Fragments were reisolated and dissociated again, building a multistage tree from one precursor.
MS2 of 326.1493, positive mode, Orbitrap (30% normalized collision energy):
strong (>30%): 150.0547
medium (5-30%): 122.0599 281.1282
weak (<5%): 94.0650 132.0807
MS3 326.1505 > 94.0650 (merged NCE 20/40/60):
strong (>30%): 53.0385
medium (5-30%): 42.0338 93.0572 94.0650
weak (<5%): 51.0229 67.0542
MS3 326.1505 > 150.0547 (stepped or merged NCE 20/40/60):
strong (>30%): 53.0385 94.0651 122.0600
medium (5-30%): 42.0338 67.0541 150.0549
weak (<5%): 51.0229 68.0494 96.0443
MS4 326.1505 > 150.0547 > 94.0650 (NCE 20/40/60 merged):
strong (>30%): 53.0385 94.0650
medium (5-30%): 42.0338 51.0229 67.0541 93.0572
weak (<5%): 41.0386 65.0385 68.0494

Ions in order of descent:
C18H20N3O3+ -(C12H12N2O3)-> C6H8N+
C18H20N3O3+ -(C10H12N2O)-> C8H8NO2+ -(C2O2)-> C6H8N+
adduct	[M+H]+
formula	C18H19N3O3
smiles	Cc1nc(C2CC2)oc1C(=O)N1Cc2ccccc2CC1C(N)=O
